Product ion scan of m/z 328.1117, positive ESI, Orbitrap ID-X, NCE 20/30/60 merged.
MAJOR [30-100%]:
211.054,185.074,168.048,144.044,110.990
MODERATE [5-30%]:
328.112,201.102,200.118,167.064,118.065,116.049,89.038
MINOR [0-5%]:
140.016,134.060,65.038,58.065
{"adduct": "[M+H]+", "candidate_formulas": "C9H19ClFN7OS (0.0 ppm), C17H17N3O2S (+0.8 ppm), C9H18F5N3O2S (+1.3 ppm), C16H22ClNO2S (-4.8 ppm); 28 CHNOPSFCl formulas within 5 ppm", "formula": "C17H17N3O2S", "fragments": "211.054 C9H11N2O2S+, 144.044 C9H6NO+, 110.990 C5H3OS+", "class": "Indolecarboxylic acids and derivatives", "smiles": "O=C(NCCCNC(=O)c1cccs1)c1cc2ccccc2[nH]1", "name": "N-{3-[(thiophen-2-ylcarbonyl)amino]propyl}-1H-indole-2-carboxamide"}
